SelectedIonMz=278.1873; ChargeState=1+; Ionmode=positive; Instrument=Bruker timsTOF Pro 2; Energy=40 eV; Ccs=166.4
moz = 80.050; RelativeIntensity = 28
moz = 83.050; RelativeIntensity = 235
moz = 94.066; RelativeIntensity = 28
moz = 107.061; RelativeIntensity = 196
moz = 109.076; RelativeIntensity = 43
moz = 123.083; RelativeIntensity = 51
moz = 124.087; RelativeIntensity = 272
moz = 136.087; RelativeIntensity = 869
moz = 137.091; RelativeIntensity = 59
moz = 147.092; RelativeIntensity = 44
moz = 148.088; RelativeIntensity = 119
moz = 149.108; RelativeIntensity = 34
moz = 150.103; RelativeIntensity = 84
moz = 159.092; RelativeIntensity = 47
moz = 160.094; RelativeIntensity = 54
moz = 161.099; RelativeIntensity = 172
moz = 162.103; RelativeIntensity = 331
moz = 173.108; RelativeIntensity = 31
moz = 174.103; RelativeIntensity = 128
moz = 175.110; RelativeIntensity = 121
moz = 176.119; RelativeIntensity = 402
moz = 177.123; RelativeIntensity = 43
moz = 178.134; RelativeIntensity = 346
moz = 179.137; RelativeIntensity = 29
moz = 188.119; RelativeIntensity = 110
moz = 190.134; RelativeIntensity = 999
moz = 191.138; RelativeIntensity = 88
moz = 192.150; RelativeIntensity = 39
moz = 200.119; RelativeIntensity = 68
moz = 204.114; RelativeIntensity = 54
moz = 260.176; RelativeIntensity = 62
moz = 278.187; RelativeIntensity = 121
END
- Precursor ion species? [M+H]+
- Formula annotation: C15H23N3O2
- Top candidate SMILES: C1CC2(CO1)CN(c1ncc(C)c(C)n1)CC(C)(C)O2
